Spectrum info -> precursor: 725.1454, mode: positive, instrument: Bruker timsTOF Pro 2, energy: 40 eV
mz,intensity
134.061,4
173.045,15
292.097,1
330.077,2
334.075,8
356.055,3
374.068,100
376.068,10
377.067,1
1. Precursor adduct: [2M+Na]+
2. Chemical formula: C16H17NO6S
3. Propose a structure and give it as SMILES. COc1ccc(OC)c(S(=O)(=O)Nc2ccc(C)cc2C(=O)O)c1
